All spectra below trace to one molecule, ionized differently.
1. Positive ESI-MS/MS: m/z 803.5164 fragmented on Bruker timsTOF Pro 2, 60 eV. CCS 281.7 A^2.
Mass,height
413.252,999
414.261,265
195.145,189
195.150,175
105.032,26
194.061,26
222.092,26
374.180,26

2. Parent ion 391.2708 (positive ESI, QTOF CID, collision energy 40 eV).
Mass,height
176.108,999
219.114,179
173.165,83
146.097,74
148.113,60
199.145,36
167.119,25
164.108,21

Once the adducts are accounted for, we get 390.2636 from 803.5164 as [2M+Na]+, 390.2635 from 391.2708 as [M+H]+.
Give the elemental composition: C21H34N4O3. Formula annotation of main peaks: from the [M+H]+ precursor, 219.114 C12H15N2O2+, 176.108 C11H14NO+, 173.165 C9H21N2O+, 148.113 C10H14N+, 146.097 C10H12N+. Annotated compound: 3-ethyl-4-(2-methoxyethyl)-N-{[2-(morpholin-4-yl)phenyl]methyl}piperazine-1-carboxamide. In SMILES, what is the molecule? CCC1CN(C(=O)NCc2ccccc2N2CCOCC2)CCN1CCOC.
